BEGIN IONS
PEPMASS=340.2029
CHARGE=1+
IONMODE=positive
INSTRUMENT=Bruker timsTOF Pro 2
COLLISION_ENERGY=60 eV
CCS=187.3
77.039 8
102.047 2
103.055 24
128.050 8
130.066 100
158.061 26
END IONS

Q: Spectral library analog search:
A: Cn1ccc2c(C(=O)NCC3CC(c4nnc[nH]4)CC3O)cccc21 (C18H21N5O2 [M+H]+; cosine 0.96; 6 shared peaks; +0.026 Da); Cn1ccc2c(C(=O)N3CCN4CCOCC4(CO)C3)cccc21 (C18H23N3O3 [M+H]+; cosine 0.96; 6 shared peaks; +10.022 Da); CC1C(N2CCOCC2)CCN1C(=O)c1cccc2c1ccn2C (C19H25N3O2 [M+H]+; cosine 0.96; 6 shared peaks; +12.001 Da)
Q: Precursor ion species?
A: [M+H]+
Q: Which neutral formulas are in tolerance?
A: C20H25N3O2 (+2.8 ppm), C15H25F4N3O (+6.6 ppm), C13H30N3O5P (+9.8 ppm); 29 CHNOPSFCl formulas within 10 ppm
Q: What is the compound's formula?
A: C20H25N3O2
Q: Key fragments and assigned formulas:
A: 158.061 C10H8NO+; 130.066 C9H8N+; 128.050 C9H6N+; 77.039 C6H5+
Q: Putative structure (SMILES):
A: Cn1ccc2c(C(=O)N3CCN(C(=O)C4CCCC4)CC3)cccc21
Q: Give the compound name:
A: 4-(4-cyclopentanecarbonylpiperazine-1-carbonyl)-1-methyl-1H-indole
